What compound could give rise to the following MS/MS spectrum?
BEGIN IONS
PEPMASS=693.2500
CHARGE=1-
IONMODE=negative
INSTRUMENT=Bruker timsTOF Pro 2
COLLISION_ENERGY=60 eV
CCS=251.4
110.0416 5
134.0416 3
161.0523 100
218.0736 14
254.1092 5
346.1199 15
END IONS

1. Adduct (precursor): [2M-H]-
2. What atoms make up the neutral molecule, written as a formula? C17H18FN3O4
3. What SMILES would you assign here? n1c(C(=O)N(CC(=O)O)C2CCOCC2)ccn1-c1cccc(F)c1
4. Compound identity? 2-{1-[1-(3-fluorophenyl)-1H-pyrazol-3-yl]-N-(oxan-4-yl)formamido}acetic acid
